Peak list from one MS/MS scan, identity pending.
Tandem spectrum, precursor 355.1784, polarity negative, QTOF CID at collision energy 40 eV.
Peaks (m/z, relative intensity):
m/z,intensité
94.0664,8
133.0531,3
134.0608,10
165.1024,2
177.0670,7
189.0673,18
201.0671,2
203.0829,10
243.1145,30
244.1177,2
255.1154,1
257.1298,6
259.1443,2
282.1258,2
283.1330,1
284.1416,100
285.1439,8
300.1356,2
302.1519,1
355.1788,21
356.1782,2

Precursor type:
[M-H]-
Uncharged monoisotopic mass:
356.1848
Precursor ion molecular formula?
C19H23N4O3-
What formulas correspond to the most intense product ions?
243.1145 C14H15N2O2-, 189.0673 C10H9N2O2-, 134.0608 C8H8NO-
Label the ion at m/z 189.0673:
C10H9N2O2-
Precursor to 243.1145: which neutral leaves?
C5H8N2O
Identify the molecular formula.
C19H24N4O3
Degrees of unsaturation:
10
Please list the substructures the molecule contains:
amide; pyridine; piperidine
SMILES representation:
CCc1nnc(C2CCCN(C(=O)c3cc(C4CC4)[nH]c(=O)c3)C2C)o1
